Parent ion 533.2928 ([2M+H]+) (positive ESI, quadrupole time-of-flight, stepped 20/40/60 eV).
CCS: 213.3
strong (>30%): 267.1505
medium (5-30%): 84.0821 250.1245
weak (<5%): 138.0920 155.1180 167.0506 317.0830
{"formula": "C14H19FN2O2", "precursor_ion": "C28H39F2N4O4+", "fragments": "267.1505 C14H20FN2O2+; 84.0821 C5H10N+", "name": "1-(3-aminopiperidin-1-yl)-3-(2-fluorophenoxy)propan-1-one", "smiles": "NC1CCCN(C(=O)CCOc2ccccc2F)C1"}
